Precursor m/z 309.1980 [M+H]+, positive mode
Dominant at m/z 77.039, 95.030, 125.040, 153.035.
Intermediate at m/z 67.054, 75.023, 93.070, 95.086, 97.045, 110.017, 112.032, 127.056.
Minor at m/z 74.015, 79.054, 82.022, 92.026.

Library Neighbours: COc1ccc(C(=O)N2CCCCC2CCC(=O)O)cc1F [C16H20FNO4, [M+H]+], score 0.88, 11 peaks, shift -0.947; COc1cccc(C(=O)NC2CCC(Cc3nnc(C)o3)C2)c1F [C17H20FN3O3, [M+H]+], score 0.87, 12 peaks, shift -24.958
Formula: C17H25FN2O2
Precursor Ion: C17H26FN2O2+
Diagnostic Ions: 77.039 = phenyl
Smiles: COc1ccc(C(=O)NCC2(N(C)C)CCCCC2)cc1F
Instrument: Bruker timsTOF Pro 2
Collision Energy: 60 eV
Ccs: 176.0
